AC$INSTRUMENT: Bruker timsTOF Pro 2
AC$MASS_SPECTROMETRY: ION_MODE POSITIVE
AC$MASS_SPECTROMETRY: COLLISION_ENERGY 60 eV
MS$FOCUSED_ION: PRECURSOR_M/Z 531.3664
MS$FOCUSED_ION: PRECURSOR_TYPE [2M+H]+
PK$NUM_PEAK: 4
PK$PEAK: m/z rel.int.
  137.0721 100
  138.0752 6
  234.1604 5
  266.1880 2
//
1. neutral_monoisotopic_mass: 265.1790
2. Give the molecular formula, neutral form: C14H23N3O2
3. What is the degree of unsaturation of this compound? 5
4. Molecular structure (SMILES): CCc1nn(C)cc1C(=O)N1CCC(C)(OC)CC1
